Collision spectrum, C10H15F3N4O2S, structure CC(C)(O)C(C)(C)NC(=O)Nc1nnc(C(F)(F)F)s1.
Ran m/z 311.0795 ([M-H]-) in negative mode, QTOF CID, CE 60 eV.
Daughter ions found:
112.968: 999
167.985: 457 [C3HF3N3S-]
109.002: 450
72.986: 393
126.971: 87
68.996: 51 [CF3-]
CCS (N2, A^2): 165.7
